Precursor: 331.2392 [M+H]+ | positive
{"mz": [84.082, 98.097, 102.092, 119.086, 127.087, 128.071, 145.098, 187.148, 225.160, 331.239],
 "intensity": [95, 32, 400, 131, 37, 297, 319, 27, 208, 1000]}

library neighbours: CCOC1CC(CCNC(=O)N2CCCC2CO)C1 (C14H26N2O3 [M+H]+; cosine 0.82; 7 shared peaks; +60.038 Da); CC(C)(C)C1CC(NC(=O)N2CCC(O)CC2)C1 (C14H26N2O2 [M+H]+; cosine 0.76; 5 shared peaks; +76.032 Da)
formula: C20H30N2O2
smiles: Cc1ccc(C2(CNC(=O)N3CCC(O)CC3)CCCC2)c(C)c1
name: N-{[1-(2,4-dimethylphenyl)cyclopentyl]methyl}-4-hydroxypiperidine-1-carboxamide
instrument: Bruker timsTOF Pro 2
collision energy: 20 eV
ccs: 182.8
